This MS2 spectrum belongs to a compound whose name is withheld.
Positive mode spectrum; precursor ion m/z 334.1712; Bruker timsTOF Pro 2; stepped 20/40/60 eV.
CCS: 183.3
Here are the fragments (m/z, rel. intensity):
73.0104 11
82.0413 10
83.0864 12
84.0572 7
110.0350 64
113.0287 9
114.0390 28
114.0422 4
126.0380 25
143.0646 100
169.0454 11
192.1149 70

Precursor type [M+H]+; M(neutral) = 334.1712 - 1.0073 = 333.1639 Da.
Candidates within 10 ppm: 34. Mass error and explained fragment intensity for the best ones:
C14H28N3O2PS -0.2 ppm, 97%
C13H24FN5O2S +1.3 ppm, 100%
C16H23N5OS +4.8 ppm, 97%
C8H22F3N9S -9.5 ppm, 89%
Coverage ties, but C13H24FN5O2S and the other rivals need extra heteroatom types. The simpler C16H23N5OS is right (+4.8 ppm; RDBE 8).
Fragment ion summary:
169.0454 C7H9N2OS+, loss of C9H15N3
143.0646 C6H11N2S+, loss of C10H13N3O
126.0380 C6H8NS+, loss of C10H16N4O
114.0390 C5H8NS+, loss of C11H16N4O
110.0350 C4H4N3O+, loss of C12H20N2S
83.0864 C6H11+, loss of C10H13N5OS
82.0413 C3H4N3+, loss of C13H20N2OS
Match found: C16H23N5OS / Cc1cnc(CCNC(=O)Nc2ccnn2C2CCCCC2)s1
